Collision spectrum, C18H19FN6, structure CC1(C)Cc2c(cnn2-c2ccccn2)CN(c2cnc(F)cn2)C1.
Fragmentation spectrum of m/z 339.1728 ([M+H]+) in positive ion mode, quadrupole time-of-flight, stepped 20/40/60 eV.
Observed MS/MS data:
Low (below 5%):
105.0449 [C6H5N2+]	143.0613 [C9H7N2+]
Mid (5-30%):
78.0340 [C5H4N+]	118.0530	131.0611 [C8H7N2+]	145.0765 [C9H9N2+]	157.0638	214.1339 [C13H16N3+]
High (above 30% of base peak):
140.0622 [C6H7FN3+]	158.0718 [C9H8N3+]	172.0875 [C10H10N3+]	339.1735 [C18H20FN6+]
Collision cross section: 178.1
